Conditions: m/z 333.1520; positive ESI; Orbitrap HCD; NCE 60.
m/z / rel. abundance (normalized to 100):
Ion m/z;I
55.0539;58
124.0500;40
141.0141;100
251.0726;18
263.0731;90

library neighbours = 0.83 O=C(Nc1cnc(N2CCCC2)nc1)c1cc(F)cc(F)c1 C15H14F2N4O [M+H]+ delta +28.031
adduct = [M+H]+
candidate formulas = C17H18F2N4O (-0.4 ppm), C12H24N6OS2 (-1.7 ppm), C14H27F3OS2 (-2.5 ppm), C12H21FN6O2S (+5.0 ppm); 28 CHNOPSFCl formulas within 5 ppm
formula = C17H18F2N4O
precursor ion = C17H19F2N4O+
fragments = 251.0726 C14H8FN4+; 141.0141 C7H3F2O+; 124.0500 C5H6N3O+; 55.0539 C4H7+
name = N-[2-(AZEPAN-1-YL)PYRIMIDIN-5-YL]-2,5-DIFLUOROBENZAMIDE
smiles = O=C(Nc1cnc(N2CCCCCC2)nc1)c1cc(F)ccc1F
